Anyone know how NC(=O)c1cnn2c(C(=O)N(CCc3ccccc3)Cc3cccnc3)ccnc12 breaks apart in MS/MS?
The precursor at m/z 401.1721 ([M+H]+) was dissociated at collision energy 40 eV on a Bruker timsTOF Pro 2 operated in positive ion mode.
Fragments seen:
384.1460[100] / 146.0356[68] / 92.0507[13] / 237.0792[10] / 182.0723[3] / 145.0278[3] / 239.1184[3] / 201.0415[3] / 105.0710[3]
CCS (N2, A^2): 197.6
